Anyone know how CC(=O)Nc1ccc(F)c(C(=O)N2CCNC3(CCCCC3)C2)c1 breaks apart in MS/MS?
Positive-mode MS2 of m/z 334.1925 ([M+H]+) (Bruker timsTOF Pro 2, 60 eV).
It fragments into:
idx,m/z,RA,Ion
1,83.0304,23,
2,110.0411,63,C6H5FN+
3,111.0249,20,
4,138.0358,23,C7H5FNO+
5,139.0197,8,
6,152.0516,20,C8H7FNO+
7,179.0623,8,C9H8FN2O+
8,180.0465,100,C9H7FNO2+
